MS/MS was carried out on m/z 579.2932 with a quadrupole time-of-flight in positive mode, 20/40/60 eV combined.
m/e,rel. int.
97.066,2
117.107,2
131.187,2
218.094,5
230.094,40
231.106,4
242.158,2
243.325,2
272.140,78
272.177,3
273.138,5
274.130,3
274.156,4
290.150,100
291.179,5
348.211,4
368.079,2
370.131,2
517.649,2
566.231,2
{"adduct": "[2M+H]+", "formula": "C15H19N3O3", "fragments": "290.150 C15H20N3O3+; 272.140 C15H18N3O2+; 230.094 C12H12N3O2+", "smiles": "NC12CCC1CN(C(=O)c1coc3c1C(=O)NCCC3)C2"}
